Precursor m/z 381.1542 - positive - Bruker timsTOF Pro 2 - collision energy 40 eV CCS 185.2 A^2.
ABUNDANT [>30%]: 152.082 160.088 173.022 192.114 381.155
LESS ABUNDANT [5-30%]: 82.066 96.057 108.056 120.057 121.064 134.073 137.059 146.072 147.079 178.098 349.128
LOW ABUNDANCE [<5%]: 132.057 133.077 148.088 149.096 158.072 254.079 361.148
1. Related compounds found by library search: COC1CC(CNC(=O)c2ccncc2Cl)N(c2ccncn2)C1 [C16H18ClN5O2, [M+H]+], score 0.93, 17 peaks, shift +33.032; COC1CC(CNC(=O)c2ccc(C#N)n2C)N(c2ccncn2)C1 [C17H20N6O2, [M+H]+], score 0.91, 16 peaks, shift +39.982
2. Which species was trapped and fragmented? [M+H]+
3. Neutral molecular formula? C18H19F3N4O2
4. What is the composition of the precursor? C18H20F3N4O2+
5. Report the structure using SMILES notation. COC1CC(CNC(=O)c2cccc(C(F)F)c2F)N(c2ccncn2)C1
